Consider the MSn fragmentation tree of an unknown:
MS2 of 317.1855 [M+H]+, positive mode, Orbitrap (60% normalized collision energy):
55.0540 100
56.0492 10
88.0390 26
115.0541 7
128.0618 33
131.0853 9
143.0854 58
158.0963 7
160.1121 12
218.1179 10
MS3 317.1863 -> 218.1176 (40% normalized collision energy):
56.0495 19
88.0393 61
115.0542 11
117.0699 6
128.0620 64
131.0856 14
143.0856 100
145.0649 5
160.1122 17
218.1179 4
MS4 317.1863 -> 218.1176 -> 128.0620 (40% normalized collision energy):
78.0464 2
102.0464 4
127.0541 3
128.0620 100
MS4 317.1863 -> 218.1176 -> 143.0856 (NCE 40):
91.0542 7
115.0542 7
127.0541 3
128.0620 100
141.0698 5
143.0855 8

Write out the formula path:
C18H25N2O3+ -(C5H9NO)-> C13H16NO2+ -(C3H8NO2)-> C10H8+
C18H25N2O3+ -(C5H9NO)-> C13H16NO2+ -(C2H5NO2)-> C11H11+
Q: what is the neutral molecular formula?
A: C18H24N2O3
Q: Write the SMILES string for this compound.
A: NC(=O)C1(c2ccccc2)CCN(C(=O)COCC2CC2)CC1
